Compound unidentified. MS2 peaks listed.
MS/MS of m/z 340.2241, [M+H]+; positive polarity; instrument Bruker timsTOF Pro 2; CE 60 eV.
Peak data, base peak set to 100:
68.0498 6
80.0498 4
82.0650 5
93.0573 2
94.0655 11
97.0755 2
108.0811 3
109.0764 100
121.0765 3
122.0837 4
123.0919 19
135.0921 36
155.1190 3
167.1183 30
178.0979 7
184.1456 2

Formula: C17H29N3O4
Smiles: COCCn1nc(C)c(CNC(=O)C(C)(O)C2CCOCC2)c1C
Name: 2-hydroxy-N-{[1-(2-methoxyethyl)-3,5-dimethyl-1H-pyrazol-4-yl]methyl}-2-(oxan-4-yl)propanamide
